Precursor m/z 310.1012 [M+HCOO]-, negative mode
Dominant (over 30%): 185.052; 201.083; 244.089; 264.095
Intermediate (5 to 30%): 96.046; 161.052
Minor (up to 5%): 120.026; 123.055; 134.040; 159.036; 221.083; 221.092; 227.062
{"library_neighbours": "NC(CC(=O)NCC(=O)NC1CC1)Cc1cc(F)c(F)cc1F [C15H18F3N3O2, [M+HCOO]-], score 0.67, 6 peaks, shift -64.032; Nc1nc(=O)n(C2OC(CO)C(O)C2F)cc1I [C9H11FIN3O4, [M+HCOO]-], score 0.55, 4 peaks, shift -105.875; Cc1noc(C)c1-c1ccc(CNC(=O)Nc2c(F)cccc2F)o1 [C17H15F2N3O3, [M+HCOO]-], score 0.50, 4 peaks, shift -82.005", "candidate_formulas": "C13H13F2N3O (+1.2 ppm), C15H17ClFN (-1.4 ppm), C16H12FN3 (+5.6 ppm), C12H18ClF2NO (-5.7 ppm), C8H16FN5O2S (+8.0 ppm); 16 CHNOPSFCl formulas within 10 ppm", "formula": "C13H13F2N3O", "fragments": "264.095 C13H12F2N3O-; 244.089 C13H11FN3O-; 201.083 C12H10FN2-; 185.052 C11H6FN2-; 161.052 C9H6FN2-", "smiles": "N#Cc1cc(CN2CC(F)CC2C(N)=O)ccc1F", "instrument": "Bruker timsTOF Pro 2", "collision_energy": "20 eV", "ccs": "166.9"}
